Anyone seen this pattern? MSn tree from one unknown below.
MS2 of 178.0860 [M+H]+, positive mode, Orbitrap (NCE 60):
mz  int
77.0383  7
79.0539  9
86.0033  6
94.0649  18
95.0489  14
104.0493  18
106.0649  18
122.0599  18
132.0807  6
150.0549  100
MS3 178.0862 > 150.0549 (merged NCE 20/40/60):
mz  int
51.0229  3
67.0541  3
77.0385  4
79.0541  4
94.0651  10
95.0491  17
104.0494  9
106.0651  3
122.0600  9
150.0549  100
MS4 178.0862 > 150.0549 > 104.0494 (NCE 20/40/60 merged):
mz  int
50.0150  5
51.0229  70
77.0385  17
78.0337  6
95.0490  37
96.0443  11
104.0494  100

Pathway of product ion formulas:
C10H12NO2+ -(C2H4)-> C8H8NO2+ -(CH2O2)-> C7H6N+
Formula: C10H11NO2
Smiles: O=C(O)c1ccc2c(c1)CCCN2
